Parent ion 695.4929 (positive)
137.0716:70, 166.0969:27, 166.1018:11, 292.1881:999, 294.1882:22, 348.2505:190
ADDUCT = [2M+H]+
FORMULA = C17H29N7O
FRAGMENTS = 348.2505 C17H30N7O+, 292.1881 C13H22N7O+, 137.0716 C7H9N2O+
GROUPS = amide; pyrazole
SMILES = CCCCn1nnnc1CNC(=O)c1cc(C(C)C)n(C(C)(C)C)n1
NAME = 1-tert-butyl-N-[(1-butyl-1H-1,2,3,4-tetrazol-5-yl)methyl]-5-(propan-2-yl)-1H-pyrazole-3-carboxamide
INSTRUMENT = Bruker timsTOF Pro 2
COLLISION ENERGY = 40 eV
CCS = 266.9
